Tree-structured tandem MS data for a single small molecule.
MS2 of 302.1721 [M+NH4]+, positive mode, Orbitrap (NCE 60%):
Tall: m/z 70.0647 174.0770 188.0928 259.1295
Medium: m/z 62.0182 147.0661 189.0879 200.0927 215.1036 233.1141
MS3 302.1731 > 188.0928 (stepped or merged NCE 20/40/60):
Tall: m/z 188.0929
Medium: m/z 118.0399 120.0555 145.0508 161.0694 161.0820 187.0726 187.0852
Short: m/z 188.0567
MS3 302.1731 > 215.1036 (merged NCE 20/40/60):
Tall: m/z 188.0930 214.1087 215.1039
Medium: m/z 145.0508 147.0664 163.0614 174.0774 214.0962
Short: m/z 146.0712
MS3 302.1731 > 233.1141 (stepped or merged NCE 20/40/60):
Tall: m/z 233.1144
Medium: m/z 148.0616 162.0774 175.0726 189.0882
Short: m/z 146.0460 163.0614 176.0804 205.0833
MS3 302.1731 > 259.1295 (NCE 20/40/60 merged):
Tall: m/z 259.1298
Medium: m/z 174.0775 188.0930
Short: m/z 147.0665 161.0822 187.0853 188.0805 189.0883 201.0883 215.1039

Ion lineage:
C14H20N7O+ -(C2H5N)-> C12H15N6O+
Top-ranked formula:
C14H16N6O
Structure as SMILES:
Cn1ncc2c(Nc3ccccc3)nc(NCCO)nc21
